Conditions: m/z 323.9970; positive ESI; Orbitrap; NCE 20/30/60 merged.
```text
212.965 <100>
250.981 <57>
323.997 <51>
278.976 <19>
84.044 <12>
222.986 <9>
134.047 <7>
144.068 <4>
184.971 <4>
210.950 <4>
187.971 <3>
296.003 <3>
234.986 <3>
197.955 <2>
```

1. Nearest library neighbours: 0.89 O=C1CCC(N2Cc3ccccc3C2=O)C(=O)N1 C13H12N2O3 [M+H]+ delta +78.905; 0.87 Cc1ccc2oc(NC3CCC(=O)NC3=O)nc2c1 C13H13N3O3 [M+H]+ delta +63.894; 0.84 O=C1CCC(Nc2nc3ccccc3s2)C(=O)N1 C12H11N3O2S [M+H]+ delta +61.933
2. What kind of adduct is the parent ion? [M+H]+
3. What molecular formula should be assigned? C12H10BrN3O3
4. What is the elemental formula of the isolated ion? C12H11BrN3O3+
5. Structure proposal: O=C1CCC(N2Cc3cc(Br)cnc3C2=O)C(=O)N1
